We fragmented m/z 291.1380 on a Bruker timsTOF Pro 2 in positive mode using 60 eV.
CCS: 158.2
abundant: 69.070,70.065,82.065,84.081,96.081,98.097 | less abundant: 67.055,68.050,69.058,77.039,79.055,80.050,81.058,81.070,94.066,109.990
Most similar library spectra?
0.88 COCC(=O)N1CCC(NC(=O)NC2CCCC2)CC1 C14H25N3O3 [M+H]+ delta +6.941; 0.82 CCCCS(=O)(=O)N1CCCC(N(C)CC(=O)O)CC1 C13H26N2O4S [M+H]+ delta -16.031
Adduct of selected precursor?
[M+H]+
How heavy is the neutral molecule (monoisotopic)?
290.1300
Formula:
C12H22N2O4S
Molecular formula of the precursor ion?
C12H23N2O4S+
Informative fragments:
84.081 = tetrahydropyridinium (piperidine type), 70.065 = pyrrolinium (proline/pyrrolidine immonium)
Top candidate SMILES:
CC1CN(S(=O)(=O)N2CCCC2C)CCC1C(=O)O
Molecule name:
3-methyl-1-[(2-methylpyrrolidin-1-yl)sulfonyl]piperidine-4-carboxylic acid
